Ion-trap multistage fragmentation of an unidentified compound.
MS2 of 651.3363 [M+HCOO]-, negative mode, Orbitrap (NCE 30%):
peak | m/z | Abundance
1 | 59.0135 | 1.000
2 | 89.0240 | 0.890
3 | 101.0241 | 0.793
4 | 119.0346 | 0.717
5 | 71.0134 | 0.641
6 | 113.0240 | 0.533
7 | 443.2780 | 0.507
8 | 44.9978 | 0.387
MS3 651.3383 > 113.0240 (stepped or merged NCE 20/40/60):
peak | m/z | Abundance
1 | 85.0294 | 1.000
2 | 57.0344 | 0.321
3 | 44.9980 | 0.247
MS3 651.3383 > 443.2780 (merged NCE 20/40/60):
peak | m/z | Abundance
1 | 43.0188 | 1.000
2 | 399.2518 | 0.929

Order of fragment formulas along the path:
C34H51O12- -(C29H46O9)-> C5H5O3-
C34H51O12- -(C7H12O7)-> C27H39O5-
formula	C33H50O10
class	Lipids and lipid-like molecules > Steroids and steroid derivatives > Steroidal glycosides
np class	Terpenoids > Steroids
smiles	C=C(CCC1=C(C)C2C(CC3C4CC=C5CC(O)CC(O)C5(C)C4C(O)CC32C)O1)COC1OC(CO)C(O)C(O)C1O
name	(1beta,3beta,9xi,11alpha,14xi)-1,3,11-Trihydroxyfurosta-5,20(22),25-trien-27-yl beta-D-glucopyranoside
